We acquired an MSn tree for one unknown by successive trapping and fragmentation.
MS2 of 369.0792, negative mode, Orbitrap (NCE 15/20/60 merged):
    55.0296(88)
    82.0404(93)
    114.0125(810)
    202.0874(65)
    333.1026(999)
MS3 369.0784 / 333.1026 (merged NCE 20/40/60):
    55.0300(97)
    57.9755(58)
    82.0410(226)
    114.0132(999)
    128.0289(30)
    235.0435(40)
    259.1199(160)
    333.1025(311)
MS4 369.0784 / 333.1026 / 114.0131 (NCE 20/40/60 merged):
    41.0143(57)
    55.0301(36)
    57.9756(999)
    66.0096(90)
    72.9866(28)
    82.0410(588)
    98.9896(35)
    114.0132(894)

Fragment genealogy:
C15H18ClN4O3S-, minus ClH gives C15H17N4O3S-, minus C12H13NO3 gives C3H4N3S-
ADDUCT: [M+Cl]-
FORMULA: C15H18N4O3S
SMILES: CC(C)OC(=O)c1cccc(NC(=O)CSc2nncn2C)c1
NAME: isopropyl 3-({[(4-methyl-4H-1,2,4-triazol-3-yl)sulfanyl]acetyl}amino)benzoate
